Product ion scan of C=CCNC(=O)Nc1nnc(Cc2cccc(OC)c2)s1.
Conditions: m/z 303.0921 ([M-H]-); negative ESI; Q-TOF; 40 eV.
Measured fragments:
m/z: 72.987 124.051 135.999 146.063 149.006 162.002 163.010 178.032 220.055
Height: 74 10 3 7 7 28 100 5 30
assignment: - - - - - - [C6H3N4S-] - [C10H10N3OS-]
CCS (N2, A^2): 189.8
